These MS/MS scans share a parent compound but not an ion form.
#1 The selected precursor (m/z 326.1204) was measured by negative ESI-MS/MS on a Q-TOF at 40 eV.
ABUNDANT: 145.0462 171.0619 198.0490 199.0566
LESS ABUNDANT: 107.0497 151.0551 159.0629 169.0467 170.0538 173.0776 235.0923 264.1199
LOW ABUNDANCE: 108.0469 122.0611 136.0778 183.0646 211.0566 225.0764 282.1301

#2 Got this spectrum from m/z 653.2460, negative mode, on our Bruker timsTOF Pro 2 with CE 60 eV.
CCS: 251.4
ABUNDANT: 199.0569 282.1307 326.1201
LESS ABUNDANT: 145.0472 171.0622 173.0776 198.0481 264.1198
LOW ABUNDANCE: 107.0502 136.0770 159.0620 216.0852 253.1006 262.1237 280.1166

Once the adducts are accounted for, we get 327.1277 from 326.1204 as [M-H]-, 327.1266 from 653.2460 as [2M-H]-.
Composition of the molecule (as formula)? C19H18FNO3. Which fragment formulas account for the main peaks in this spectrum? from the [M-H]- precursor, 199.0566 C13H8FO-; 198.0490 C13H7FO-; 171.0619 C12H8F-; 159.0629 C11H8F-; 145.0462 C10H6F-. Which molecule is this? (1R,5S,6R)-3-[3-(4-fluoronaphthalen-1-yl)propanoyl]-3-azabicyclo[3.1.0]hexane-6-carboxylic acid. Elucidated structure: O=C(O)C1C2CN(C(=O)CCc3ccc(F)c4ccccc34)CC21.
